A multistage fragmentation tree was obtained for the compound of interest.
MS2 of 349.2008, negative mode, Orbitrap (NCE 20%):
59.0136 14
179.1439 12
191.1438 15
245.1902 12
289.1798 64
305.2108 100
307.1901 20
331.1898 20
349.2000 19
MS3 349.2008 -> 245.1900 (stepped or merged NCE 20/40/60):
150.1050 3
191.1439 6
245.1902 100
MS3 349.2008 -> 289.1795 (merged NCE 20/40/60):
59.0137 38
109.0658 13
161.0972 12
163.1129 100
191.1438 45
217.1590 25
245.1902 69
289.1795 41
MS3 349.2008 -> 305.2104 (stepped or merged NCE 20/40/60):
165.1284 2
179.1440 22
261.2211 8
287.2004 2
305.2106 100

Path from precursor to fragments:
C20H29O5- -(C3H4O4)-> C17H25O-
C20H29O5- -(C2H4O2)-> C18H25O3-
C20H29O5- -(CO2)-> C19H29O3-
- What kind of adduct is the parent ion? [M-H]-
- Elemental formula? C20H30O5
- Assign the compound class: Lipids and lipid-like molecules > Fatty Acyls > Eicosanoids
- Assigned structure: CCC=CCC1C(=O)C=CC1(CCCCCCCC(=O)O)OC(C)=O
